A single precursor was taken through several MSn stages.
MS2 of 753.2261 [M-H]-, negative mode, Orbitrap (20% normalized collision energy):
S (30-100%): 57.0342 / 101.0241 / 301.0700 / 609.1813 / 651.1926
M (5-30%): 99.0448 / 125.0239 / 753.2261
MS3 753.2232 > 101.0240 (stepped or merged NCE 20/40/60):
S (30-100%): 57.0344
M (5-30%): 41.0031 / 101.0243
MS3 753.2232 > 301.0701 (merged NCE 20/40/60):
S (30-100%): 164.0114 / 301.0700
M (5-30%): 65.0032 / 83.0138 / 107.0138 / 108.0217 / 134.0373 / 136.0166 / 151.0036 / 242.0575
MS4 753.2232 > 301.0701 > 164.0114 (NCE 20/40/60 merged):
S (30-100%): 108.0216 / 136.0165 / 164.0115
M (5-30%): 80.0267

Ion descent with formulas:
C34H41O19- -(C30H36O16)-> C4H5O3-
C34H41O19- -(C18H28O13)-> C16H13O6- -(C8H9O2)-> C8H4O4-
Formula	C34H42O19
Smiles	COc1cc(C2CC(=O)c3c(O)cc(OC4OC(COC(=O)CC(C)(O)CC(=O)O)C(O)C(O)C4OC4OC(C)C(O)C(O)C4O)cc3O2)ccc1O
